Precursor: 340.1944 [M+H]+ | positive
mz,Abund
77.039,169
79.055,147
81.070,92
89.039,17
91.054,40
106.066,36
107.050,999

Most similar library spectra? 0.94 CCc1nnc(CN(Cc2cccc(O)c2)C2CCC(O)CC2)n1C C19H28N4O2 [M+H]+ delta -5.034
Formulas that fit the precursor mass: C16H23F2N5O (+0.2 ppm), C18H29NO3S (+0.9 ppm), C11H29N7OS2 (-1.1 ppm), C16H26FN5S (-6.4 ppm), C10H26ClN9O2 (-7.9 ppm); 27 CHNOPSFCl formulas within 10 ppm
Molecular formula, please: C18H29NO3S
Top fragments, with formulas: 107.050 C7H7O+; 106.066 C7H8N+; 91.054 C7H7+; 81.070 C6H9+; 79.055 C6H7+; 77.039 C6H5+
Structure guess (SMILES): CC(C)(C)OC1CC(NCc2ccc(S(C)(=O)=O)cc2)C1(C)C
Identify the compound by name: 3-(tert-butoxy)-N-[(4-methanesulfonylphenyl)methyl]-2,2-dimethylcyclobutan-1-amine
Instrument: Bruker timsTOF Pro 2
Energy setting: 60 eV
Collision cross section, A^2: 189.7
